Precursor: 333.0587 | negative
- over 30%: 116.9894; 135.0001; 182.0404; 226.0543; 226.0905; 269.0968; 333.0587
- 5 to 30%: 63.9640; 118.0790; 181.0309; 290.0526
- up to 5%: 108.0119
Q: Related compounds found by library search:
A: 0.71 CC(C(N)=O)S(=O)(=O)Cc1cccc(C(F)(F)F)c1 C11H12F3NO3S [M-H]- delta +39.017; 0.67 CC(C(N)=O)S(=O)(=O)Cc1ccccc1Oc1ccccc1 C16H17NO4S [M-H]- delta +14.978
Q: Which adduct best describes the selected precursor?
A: [M-H]-
Q: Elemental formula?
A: C12H18N2O5S2
Q: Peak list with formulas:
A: 290.0526 C11H16NO4S2-, 226.0543 C10H12NO3S-, 182.0404 C9H10O2S-, 116.9894 C3H3NO2S-, 108.0119 C2H6NO2S-, 63.9640 O2S-
Q: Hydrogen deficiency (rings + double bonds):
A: 5
Q: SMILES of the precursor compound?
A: CC(C(N)=O)S(=O)(=O)Cc1cccc(S(=O)(=O)N(C)C)c1
Q: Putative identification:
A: 2-{[3-(dimethylsulfamoyl)phenyl]methanesulfonyl}propanamide
Q: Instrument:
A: Bruker timsTOF Pro 2
Q: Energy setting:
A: 20/40/60 eV combined
Q: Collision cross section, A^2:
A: 165.2
